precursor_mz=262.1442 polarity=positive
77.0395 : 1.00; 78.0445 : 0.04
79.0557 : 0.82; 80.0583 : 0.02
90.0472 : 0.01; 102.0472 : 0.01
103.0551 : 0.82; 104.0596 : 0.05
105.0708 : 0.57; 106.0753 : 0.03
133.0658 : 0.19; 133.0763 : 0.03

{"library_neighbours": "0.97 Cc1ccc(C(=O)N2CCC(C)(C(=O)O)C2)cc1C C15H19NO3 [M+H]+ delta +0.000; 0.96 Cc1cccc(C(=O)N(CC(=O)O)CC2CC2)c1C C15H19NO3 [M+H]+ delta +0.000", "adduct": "[M+H]+", "candidate_formulas": "C15H19NO3 (+1.6 ppm), C13H21F2NS (+2.5 ppm), C10H20ClN5O (+4.9 ppm), C9H20N5O2P (+5.6 ppm); 9 CHNOPSFCl formulas within 10 ppm", "formula": "C15H19NO3", "diagnostic_ions": "77.0395 = phenyl", "smiles": "CCc1ccc(C(=O)N(CC(=O)O)CC2CC2)cc1", "instrument": "Bruker timsTOF Pro 2", "collision_energy": "60 eV", "ccs": "162.0"}
